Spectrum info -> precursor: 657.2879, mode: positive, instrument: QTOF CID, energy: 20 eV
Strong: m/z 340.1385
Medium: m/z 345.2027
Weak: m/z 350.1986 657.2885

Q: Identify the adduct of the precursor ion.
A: [2M+Na]+
Q: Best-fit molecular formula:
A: C15H19N5O3
Q: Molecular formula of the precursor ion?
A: C30H38N10NaO6+
Q: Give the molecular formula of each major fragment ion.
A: 340.1385 C15H19N5NaO3+
